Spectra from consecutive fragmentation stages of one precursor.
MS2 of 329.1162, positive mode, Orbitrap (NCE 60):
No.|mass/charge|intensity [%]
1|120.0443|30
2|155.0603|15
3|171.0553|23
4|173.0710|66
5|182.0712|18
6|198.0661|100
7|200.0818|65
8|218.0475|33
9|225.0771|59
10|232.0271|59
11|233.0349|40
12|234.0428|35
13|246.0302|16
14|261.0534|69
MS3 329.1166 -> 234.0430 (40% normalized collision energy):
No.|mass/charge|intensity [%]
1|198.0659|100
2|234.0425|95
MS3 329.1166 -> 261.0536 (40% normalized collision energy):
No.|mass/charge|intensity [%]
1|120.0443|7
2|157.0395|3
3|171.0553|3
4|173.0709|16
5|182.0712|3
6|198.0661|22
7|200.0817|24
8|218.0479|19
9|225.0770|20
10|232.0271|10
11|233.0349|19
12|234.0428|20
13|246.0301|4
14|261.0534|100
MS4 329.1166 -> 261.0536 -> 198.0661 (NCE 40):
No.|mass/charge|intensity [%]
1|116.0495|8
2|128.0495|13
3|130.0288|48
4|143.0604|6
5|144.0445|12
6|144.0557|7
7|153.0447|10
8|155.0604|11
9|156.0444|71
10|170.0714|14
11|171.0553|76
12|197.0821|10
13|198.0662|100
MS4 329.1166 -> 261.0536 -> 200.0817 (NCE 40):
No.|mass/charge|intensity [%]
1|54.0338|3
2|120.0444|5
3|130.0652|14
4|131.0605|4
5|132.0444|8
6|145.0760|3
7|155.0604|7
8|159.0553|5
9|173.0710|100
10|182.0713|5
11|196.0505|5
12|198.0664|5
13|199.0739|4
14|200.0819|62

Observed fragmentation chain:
C17H18ClN4O+ -(C6H9N)-> C11H9ClN3O+
C17H18ClN4O+ -(C5H8)-> C12H10ClN4O+ -(CH2ClN)-> C11H8N3O+
C17H18ClN4O+ -(C5H8)-> C12H10ClN4O+ -(CClN)-> C11H10N3O+
Q: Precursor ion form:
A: [M+H]+
Q: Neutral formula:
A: C17H17ClN4O
Q: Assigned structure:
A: CN1C(=O)c2ccccc2N(C2CCCC2)c2nc(Cl)ncc21
